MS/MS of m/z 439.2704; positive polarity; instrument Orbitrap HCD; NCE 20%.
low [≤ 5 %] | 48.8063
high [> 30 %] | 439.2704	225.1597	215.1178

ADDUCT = [M+H]+
NEUTRAL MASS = 438.2631
FORMULA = C25H34N4O3
FRAGMENTS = 225.1597 C12H21N2O2+, 215.1178 C13H15N2O+
RDBE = 11
NAME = 4-(4-BUTYLPIPERAZINE-1-CARBONYL)-1-(1-CYCLOPROPANECARBONYL-2,3-DIHYDRO-1H-INDOL-5-YL)PYRROLIDIN-2-ONE
SMILES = CCCCN1CCN(C(=O)C2CC(=O)N(c3ccc4c(c3)CCN4C(=O)C3CC3)C2)CC1
